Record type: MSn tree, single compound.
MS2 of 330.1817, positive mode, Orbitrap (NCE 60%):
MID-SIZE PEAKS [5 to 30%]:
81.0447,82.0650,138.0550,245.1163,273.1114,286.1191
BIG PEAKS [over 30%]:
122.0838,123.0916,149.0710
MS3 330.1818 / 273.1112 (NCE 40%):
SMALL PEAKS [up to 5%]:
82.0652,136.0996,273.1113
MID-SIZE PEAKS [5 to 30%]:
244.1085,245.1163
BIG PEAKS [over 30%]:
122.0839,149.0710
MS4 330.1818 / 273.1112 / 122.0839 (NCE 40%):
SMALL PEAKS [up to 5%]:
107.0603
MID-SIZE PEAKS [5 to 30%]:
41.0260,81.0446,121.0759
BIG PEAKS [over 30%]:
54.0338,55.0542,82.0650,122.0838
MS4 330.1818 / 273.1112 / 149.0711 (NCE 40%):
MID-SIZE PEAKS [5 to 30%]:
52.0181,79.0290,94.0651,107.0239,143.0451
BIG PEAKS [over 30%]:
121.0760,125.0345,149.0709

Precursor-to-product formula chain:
C18H24N3O3+, minus C4H9 gives C14H15N3O3+, minus C7H5NO3 gives C7H10N2+
C18H24N3O3+, minus C4H9 gives C14H15N3O3+, minus C6H6NO2 gives C8H9N2O+
Adduct: [M+H]+
Formula: C18H23N3O3
Smiles: COc1ccc(NC(=O)c2cnc3n2CCCC3)cc1OC(C)C
